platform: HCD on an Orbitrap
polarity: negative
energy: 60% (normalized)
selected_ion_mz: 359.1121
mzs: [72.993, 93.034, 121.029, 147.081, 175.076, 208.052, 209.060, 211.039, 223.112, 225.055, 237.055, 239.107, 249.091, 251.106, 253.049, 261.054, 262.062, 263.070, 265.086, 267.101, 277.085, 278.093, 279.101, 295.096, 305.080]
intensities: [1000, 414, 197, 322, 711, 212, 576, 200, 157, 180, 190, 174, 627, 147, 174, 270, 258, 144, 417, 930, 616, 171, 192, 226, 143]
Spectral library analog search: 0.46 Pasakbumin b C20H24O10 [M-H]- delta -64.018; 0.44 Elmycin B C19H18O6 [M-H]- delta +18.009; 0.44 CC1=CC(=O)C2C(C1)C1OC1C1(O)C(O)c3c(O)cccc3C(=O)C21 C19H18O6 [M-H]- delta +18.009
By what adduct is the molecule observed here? [M-H]-
Possible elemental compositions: C10H19F3N6O3S (+0.6 ppm), C14H27Cl2FN2OS (-3.2 ppm), C19H20O7 (-4.2 ppm); 48 CHNOPSFCl formulas within 5 ppm
Proposed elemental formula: C19H20O7
Key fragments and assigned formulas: 277.085 C18H13O3-, 267.101 C17H15O3-, 265.086 C17H13O3-, 262.062 C17H10O3-, 261.054 C17H9O3-, 175.076 C11H11O2-, 147.081 C10H11O-, 93.034 C6H5O-
Into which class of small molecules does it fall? Benzenoids / Tetralins
Which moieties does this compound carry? ketone, phenol, alcohol, benzene ring, epoxide
Which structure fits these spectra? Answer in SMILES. CC1CC(=O)C2C(O)(C1)CC(O)C13OC21C(=O)c1cccc(O)c1C3O
